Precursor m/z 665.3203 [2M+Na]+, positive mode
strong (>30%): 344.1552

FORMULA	C17H21F2N3O
INSTRUMENT	Bruker timsTOF Pro 2
COLLISION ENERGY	60 eV
CCS	244.9
